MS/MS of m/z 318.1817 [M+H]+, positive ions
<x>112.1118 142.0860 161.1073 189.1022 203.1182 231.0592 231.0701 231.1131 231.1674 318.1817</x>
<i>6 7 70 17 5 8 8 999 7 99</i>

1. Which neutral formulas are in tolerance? C9H25ClFN7O2 (+0.6 ppm), C17H23N3O3 (+1.5 ppm), C14H24FN3O4 (-2.1 ppm), C14H27ClF3NO (+3.5 ppm), C15H28NO4P (-3.7 ppm); 13 CHNOPSFCl formulas within 5 ppm
2. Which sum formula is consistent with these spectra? C17H23N3O3
3. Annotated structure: CC1(C)Nc2ccccc2N(CCC(=O)N2CCOCC2)C1=O
4. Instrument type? Orbitrap ID-X
5. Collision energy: NCE 20
